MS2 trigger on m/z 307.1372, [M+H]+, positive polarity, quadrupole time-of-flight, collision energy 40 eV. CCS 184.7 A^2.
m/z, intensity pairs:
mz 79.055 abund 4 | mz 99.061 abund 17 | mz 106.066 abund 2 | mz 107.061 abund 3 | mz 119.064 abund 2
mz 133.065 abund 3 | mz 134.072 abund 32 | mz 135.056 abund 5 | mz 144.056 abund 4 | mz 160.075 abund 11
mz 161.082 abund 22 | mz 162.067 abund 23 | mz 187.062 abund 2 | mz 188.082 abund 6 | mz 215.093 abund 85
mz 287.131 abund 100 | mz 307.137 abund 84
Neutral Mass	306.1292
Precursor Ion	C15H17F2N4O+
Fragments	287.131 C15H16FN4O+; 215.093 C11H11N4O+; 161.082 C8H9N4+
Neutral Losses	FH (hydrogen fluoride) to 287.131
Formula	C15H16F2N4O
Rdbe	9
Groups	amide, benzene ring
Smiles	O=C(Nc1ccc(-n2cncn2)cc1)C1CCC(F)(F)CC1
